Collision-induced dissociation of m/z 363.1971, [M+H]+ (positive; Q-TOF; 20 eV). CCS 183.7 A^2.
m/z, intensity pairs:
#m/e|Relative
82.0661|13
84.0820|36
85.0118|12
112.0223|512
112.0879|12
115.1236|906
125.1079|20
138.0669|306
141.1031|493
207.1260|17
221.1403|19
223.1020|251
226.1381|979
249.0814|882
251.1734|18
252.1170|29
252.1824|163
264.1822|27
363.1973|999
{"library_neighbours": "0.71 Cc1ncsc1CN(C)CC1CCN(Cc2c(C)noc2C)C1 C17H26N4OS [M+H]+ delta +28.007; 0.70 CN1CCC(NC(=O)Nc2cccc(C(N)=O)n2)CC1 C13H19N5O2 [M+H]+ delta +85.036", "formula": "C17H26N6OS", "fragments": "249.0814 C11H13N4OS+; 226.1381 C11H20N3S+; 115.1236 C6H15N2+", "groups": "tertiary amine, urea, pyrrolidine, pyrazole, thiazole", "smiles": "Cc1nn(C)cc1NC(=O)N1CCC(CN(C)Cc2scnc2C)C1"}
